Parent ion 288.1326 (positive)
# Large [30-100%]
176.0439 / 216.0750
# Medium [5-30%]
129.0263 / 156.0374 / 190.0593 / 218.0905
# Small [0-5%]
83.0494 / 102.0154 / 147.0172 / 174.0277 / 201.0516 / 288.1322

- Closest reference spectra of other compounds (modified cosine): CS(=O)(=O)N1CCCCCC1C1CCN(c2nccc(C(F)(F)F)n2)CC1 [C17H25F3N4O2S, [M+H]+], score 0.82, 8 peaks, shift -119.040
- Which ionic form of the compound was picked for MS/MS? [M+H]+
- Neutral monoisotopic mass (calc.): 287.1245
- What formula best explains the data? C13H16F3N3O
- SMILES: FC(F)(F)c1ccnc(N(CC2CCOC2)C2CC2)n1
- MS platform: Bruker timsTOF Pro 2
- CE: 40 eV
- Collision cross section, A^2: 156.9
